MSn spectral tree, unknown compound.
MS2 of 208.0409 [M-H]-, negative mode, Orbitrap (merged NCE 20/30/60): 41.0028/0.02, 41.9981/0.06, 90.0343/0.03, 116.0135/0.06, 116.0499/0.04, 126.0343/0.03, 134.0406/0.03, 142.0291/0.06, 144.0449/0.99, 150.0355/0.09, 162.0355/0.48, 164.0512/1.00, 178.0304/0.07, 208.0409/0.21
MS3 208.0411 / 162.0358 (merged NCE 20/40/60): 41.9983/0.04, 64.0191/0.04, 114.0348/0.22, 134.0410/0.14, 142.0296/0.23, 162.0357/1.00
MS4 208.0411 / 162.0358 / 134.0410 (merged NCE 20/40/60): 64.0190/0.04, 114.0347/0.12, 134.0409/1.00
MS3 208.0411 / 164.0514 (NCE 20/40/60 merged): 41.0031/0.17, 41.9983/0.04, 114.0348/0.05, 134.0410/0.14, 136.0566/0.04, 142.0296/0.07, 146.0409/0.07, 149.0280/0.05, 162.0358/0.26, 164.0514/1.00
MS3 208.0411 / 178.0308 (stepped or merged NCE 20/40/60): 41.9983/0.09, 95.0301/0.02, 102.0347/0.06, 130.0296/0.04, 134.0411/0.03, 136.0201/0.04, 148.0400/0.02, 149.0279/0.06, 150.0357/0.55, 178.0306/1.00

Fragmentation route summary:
C10H7FNO3-, minus CH2O2 gives C9H5FNO-, minus CO gives C8H5FN-
C10H7FNO3-, minus CO2 gives C9H7FNO-
C10H7FNO3-, minus CH2O gives C9H5FNO2-
formula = C10H8FNO3
name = 7-fluoro-2-oxo-1,2,3,4-tetrahydroquinoline-6-carboxylic acid
smiles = O=C1CCc2cc(C(=O)O)c(F)cc2N1
